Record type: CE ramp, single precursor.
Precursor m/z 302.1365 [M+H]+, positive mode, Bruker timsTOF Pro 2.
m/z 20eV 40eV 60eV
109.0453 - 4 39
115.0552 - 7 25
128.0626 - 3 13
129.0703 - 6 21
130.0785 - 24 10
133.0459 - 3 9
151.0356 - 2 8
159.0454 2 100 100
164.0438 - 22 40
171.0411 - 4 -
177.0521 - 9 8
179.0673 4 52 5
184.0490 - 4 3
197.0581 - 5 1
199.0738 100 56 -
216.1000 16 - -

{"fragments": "216.1000 C11H13F3N+; 199.0738 C11H10F3+; 164.0438 C10H6F2+; 129.0703 C10H9+; 109.0453 C7H6F+", "formula": "C15H18F3NO2", "smiles": "COC(C)C(=O)NC(c1cccc(C(F)(F)F)c1)C1CC1"}
